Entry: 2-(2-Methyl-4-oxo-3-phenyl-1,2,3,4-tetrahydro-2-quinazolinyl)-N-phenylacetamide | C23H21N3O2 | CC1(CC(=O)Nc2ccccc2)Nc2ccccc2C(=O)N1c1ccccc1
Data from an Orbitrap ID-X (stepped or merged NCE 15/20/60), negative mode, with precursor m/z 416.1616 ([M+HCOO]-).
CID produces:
92.050 | 52% C6H6N-; 134.060 | 9% C8H8NO-; 158.060 | 98% C10H8NO-; 251.118 | 100% C16H15N2O-; 370.155 | 43% C23H20N3O2-
